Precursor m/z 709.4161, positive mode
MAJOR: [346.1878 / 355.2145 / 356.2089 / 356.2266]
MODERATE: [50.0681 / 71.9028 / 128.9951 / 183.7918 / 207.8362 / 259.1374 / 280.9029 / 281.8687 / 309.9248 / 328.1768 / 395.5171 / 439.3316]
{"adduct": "[2M+H]+", "formula": "C20H26N4O2", "groups": "amide; benzene ring; pyrrolidine; pyrazole", "smiles": "CC(=O)NC(CC(=O)N1CCCC1c1c(C)n[nH]c1C)c1ccccc1", "instrument": "Bruker timsTOF Pro 2", "collision_energy": "20 eV", "ccs": "256.9"}
